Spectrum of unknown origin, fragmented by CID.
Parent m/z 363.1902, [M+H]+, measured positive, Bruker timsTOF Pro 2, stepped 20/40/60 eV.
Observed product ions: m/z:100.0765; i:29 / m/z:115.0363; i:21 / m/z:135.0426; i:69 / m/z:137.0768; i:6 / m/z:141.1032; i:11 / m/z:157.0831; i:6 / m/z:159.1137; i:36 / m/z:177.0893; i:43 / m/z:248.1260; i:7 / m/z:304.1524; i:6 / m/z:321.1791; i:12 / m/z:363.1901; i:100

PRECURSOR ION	C17H26F3N2O3+
FRAGMENTS	321.1791 C15H24F3N2O2+, 177.0893 C9H12F3+, 159.1137 C7H15N2O2+, 135.0426 C6H6F3+, 100.0765 C5H10NO+
NEUTRAL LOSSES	C2H2O (ketene) to 321.1791
FORMULA	C17H25F3N2O3
SMILES	CC(=O)NCC1CN(C(=O)C2C3CCC(CC3)C2C(F)(F)F)CCO1
NAME	rac-N-({4-[(2R,3R)-3-(trifluoromethyl)bicyclo[2.2.2]octane-2-carbonyl]morpholin-2-yl}methyl)acetamide
